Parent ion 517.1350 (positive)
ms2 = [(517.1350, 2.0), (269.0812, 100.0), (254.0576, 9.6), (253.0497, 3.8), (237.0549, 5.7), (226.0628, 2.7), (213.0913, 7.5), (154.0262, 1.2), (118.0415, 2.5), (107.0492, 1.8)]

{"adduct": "[M+H]+", "neutral_mass": "516.1268", "candidate_formulas": "C27H19ClF2N6O (+0.1 ppm), C25H24O12 (+1.8 ppm), C20H33ClO9S2 (+4.4 ppm); 284 CHNOPSFCl formulas within 5 ppm", "formula": "C25H24O12", "smiles": "C1(O)C(O)C(COC(=O)CC(=O)O)OC(Oc2ccc3c(=O)c(-c4ccc(OC)cc4)coc3c2)C1O", "main_family": "Fabaceae", "instrument": "Orbitrap ID-X", "collision_energy": "merged NCE 20/30/60"}
